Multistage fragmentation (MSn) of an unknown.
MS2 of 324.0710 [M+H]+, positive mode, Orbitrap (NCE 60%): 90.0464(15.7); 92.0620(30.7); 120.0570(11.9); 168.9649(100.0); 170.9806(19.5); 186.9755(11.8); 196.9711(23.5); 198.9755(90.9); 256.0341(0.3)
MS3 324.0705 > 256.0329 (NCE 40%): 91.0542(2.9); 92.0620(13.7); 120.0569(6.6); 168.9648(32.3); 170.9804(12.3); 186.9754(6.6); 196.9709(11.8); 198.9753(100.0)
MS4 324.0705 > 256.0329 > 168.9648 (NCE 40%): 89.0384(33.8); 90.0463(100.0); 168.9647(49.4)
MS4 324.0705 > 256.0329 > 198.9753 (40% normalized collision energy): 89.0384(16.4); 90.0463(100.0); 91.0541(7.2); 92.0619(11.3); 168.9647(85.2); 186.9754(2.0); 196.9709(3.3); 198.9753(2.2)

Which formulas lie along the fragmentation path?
C14H19BrN3O+ -(C3H4N2)-> C11H15BrNO+ -(C4H9NO)-> C7H6Br+
C14H19BrN3O+ -(C3H4N2)-> C11H15BrNO+ -(C3H7N)-> C8H8BrO+
formula	C14H18BrN3O
smiles	COc1ccc(Br)cc1CNCCCn1ccnc1
